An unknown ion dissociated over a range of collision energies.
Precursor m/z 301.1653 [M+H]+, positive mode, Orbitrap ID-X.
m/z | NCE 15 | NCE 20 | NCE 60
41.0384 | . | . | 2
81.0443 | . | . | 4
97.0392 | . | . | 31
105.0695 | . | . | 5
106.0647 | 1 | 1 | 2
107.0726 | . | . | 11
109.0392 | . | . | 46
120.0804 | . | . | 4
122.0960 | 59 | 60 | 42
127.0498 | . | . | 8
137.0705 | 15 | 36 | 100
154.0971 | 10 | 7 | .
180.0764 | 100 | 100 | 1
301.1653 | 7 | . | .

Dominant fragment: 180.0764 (C8H10N3O2+) at low energy, 137.0705 (C7H9N2O+) at high energy.
1. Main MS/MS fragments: 180.0764 C8H10N3O2+, 137.0705 C7H9N2O+, 122.0960 C8H12N+, 109.0392 C5H5N2O+, 107.0726 C7H9N+, 97.0392 C4H5N2O+
2. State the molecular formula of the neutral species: C16H20N4O2
3. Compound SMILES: Cc1ccc(NC(=O)NCCCn2ncccc2=O)c(C)c1
